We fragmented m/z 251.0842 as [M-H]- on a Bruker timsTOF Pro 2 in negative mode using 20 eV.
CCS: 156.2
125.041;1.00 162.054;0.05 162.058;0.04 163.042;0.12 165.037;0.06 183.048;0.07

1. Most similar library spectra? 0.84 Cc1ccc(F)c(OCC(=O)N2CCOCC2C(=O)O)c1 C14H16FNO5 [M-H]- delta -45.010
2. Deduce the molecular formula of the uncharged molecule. C12H13FN2O3
3. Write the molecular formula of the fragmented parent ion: C12H12FN2O3-
4. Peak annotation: 165.037 C9H6FO2-, 162.054 C9H8NO2-, 125.041 C7H6FO-
5. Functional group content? amide; imide; urea; benzene ring; aryl fluoride
6. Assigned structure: Cc1ccc(F)c(OCC(=O)N2CCNC2=O)c1
